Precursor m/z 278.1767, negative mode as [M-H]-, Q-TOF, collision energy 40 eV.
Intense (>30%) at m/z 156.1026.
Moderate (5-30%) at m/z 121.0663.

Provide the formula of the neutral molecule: C16H25NO3
2D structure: O=C(O)CCC1CCCN(C(=O)CC2=CCCCC2)C1
